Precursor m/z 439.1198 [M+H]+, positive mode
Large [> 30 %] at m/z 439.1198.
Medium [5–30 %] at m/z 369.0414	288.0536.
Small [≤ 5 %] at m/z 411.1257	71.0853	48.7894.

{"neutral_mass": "438.1129", "candidate_formulas": "C19H23ClN4O4S (-0.8 ppm), C15H26Cl2F2N2O6 (-2.5 ppm), C18H20F2N6OS2 (+3.9 ppm); 147 CHNOPSFCl formulas within 5 ppm", "formula": "C19H23ClN4O4S", "smiles": "Cc1nn2c(c1-c1ccc(Cl)c(S(=O)(=O)NCCC(C)C)c1)NC(=O)CCC2=O", "instrument": "Orbitrap ID-X", "collision_energy": "20% (normalized)"}
